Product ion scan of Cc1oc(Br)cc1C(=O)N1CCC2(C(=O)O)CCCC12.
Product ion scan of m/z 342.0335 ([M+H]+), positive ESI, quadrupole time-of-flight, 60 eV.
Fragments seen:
91.0546:2 110.0967:6 116.9336:45 130.9491:12 158.9441:18 186.9391:100
Collision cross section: 168.6
